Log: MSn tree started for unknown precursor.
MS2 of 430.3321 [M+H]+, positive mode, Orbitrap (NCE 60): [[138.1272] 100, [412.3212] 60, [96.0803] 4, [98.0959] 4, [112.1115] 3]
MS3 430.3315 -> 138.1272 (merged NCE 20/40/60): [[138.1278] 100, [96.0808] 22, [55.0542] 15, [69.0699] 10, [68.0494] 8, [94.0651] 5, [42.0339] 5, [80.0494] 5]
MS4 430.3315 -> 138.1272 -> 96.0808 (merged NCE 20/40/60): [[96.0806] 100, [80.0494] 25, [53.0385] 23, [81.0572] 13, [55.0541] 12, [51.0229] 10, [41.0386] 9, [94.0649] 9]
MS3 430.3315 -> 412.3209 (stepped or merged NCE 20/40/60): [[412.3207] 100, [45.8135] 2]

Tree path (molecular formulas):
C27H44NO3+ -(C18H28O3)-> C9H16N+ -(C3H6)-> C6H10N+
C27H44NO3+ -(H2O)-> C27H42NO2+
Question: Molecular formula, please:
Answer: C27H43NO3
Question: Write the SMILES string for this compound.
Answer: CC1CCC2N(C1)CC1C3CC4C(CC(=O)C5CC(O)CCC54C)C3CCC1C2(C)O
Question: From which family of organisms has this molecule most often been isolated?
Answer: Liliaceae
